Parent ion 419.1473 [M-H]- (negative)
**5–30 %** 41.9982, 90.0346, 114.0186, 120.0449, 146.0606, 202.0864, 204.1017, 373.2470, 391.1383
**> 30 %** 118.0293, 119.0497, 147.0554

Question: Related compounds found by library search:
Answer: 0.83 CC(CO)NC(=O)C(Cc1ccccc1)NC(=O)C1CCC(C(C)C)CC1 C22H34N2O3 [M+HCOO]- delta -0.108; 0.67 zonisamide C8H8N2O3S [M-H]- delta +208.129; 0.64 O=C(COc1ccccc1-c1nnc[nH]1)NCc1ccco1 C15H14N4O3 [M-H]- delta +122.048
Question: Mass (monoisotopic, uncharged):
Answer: 420.1546
Question: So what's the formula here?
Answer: C21H20N6O4
Question: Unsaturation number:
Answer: 15
Question: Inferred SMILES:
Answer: Cn1nnc(-c2ccc(OCC(=O)NC(Cc3c[nH]c4ccccc34)C(=O)O)cc2)n1
Question: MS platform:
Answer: Orbitrap ID-X, MSn scans merged into one pseudo-MS2
Question: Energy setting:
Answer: merged NCE 20/30/40/60
